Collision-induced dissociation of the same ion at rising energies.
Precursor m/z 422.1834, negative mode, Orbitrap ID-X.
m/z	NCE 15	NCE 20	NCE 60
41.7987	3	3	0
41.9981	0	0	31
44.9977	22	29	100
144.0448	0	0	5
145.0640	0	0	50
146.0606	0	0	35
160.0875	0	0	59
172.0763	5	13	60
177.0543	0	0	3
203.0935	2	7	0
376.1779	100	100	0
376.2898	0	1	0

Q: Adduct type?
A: [M+HCOO]-
Q: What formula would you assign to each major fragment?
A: 376.1779 C21H22N5O2-; 172.0763 C11H10NO-; 160.0875 C9H10N3-; 146.0606 C9H8NO-; 145.0640 C8H7N3-; 41.9981 CNO-
Q: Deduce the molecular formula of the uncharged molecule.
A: C21H23N5O2
Q: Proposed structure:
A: Cc1nc2c(cc1C(=O)NC(C)c1ccc3c(c1)CCC(=O)N3)c(C)nn2C
